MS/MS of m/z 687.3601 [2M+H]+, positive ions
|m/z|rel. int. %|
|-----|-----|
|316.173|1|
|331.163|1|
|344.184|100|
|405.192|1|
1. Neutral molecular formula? C16H21N7O2
2. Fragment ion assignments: 344.184 C16H22N7O2+
3. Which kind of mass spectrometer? Bruker timsTOF Pro 2
4. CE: 20 eV
5. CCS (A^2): 248.3
